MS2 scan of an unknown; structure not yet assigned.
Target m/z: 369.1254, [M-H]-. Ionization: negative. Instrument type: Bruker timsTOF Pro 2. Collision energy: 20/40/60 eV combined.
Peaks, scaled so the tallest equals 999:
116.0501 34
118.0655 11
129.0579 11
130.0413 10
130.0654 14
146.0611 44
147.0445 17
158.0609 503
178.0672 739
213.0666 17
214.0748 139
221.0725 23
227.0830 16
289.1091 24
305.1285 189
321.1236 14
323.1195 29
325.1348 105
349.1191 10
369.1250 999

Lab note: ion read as [M-H]-, so M = 369.1254 + 1.0073 = 370.1327 Da.
Mass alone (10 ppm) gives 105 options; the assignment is C20H19FN2O4, error -0.6 ppm, RDBE 12.
Annotated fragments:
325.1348 C19H18FN2O2-, loss of carbon dioxide (CO2)
305.1285 C19H17N2O2-, loss of CHFO2
214.0748 C12H10N2O2-, loss of C8H8FO2
178.0672 C10H9FNO-, loss of C10H9NO3
158.0609 C10H8NO-, loss of C10H10FNO3
146.0611 C9H8NO-, loss of C11H10FNO3
116.0501 C8H6N-, loss of C12H12FNO4
Substructures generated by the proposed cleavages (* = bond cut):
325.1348 *C(Cc1ccccc1)NC(=O)c1cc(N2CCCC2=O)ccc1F
305.1285 *c1ccc(N2CCCC2=O)cc1C(=O)NC(*)Cc1ccccc1
178.0672 *c1cc(N2CCCC2=O)ccc1F
158.0609 *c1ccc(N2CCCC2=O)cc1*
Everything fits 2-{[2-fluoro-5-(2-oxopyrrolidin-1-yl)phenyl]formamido}-3-phenylpropanoic acid, C20H19FN2O4, SMILES O=C(NC(Cc1ccccc1)C(=O)O)c1cc(N2CCCC2=O)ccc1F.
